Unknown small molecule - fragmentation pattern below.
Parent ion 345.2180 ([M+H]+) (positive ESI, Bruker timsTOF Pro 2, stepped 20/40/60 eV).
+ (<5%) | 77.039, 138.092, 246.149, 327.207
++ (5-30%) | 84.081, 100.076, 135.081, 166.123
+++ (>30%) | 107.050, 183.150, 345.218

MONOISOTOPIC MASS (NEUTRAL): 344.2100. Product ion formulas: 183.150 C10H19N2O+, 135.081 C9H11O+, 107.050 C7H7O+. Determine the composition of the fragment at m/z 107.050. C7H7O+. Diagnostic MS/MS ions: 107.050 = hydroxybenzyl; 84.081 = tetrahydropyridinium (piperidine type); 77.039 = phenyl. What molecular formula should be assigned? C20H28N2O3. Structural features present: amide, lactam, benzene ring, piperidine. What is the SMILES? c1(CC(=O)N2CCC(N3CCCCC3=O)CC2)ccc(OCC)cc1. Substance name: 1'-[2-(4-ethoxyphenyl)acetyl]-[1,4'-bipiperidin]-2-one.
